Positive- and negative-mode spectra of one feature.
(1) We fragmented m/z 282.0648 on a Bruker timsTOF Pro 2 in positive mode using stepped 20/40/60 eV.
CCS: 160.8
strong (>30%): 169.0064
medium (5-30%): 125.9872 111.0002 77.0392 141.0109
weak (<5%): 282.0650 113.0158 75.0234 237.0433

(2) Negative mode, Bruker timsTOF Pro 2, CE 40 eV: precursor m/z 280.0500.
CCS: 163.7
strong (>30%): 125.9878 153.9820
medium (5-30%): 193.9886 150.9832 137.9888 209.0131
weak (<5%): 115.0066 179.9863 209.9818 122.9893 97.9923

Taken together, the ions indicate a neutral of 281.0575 from 282.0648 as [M+H]+, 281.0573 from 280.0500 as [M-H]-.
Question: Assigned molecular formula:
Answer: C12H12ClN3O3
Question: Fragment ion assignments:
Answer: from the [M+H]+ precursor, 169.0064 C8H6ClO2+, 141.0109 C7H6ClO+, 111.0002 C6H4Cl+, 77.0392 C6H5+
Question: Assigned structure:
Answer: CCc1nonc1NC(=O)c1ccc(OC)c(Cl)c1
